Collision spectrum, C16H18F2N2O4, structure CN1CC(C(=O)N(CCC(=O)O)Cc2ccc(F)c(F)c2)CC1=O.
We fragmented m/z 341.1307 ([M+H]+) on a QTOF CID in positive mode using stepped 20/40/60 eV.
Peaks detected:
Low abundance:
216.0839 [C10H12F2NO2+], 101.0203, 156.0629 [C8H8F2N+], 107.0299
Less abundant:
341.1315 [C16H19F2N2O4+], 298.0889 [C14H14F2NO4+], 170.0786 [C9H10F2N+], 281.1105 [C14H15F2N2O2+], 323.1211 [C16H17F2N2O3+], 98.0608 [C5H8NO+]
Abundant:
127.0362 [C7H5F2+]
